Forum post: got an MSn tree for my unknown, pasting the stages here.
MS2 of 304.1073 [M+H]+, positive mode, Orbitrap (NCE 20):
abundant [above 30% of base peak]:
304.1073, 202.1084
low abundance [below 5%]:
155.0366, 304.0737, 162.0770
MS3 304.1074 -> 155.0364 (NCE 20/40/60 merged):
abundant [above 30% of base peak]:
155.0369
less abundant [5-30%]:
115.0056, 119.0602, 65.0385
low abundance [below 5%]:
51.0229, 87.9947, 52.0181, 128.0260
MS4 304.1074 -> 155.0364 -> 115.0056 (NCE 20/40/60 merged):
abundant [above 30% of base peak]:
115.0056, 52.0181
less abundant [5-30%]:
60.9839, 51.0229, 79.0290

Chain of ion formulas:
C13H15ClN7+ -(C6H7N5)-> C7H8ClN2+ -(C3H4)-> C4H4ClN2+
Question: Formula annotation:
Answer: C13H14ClN7
Question: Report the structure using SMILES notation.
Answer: Cc1nnc2c(N3CC(Cn4cc(Cl)cn4)C3)nccn12
